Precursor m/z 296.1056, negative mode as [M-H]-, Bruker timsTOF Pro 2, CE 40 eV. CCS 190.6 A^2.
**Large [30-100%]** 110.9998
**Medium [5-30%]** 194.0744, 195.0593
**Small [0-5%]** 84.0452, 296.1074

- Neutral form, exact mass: 297.1132
- Formula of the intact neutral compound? C15H20ClNO3
- Loss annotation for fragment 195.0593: C4H7NO2
- Annotated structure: O=C(O)CCCNC1(c2ccc(Cl)cc2)CCOCC1
